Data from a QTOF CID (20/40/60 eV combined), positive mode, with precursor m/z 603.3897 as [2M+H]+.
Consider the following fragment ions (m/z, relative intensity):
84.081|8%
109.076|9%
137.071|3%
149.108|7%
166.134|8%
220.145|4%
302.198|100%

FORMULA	C16H23N5O
SMILES	Cc1n[nH]c(C)c1CC(=O)N1CCCCC1c1cnn(C)c1
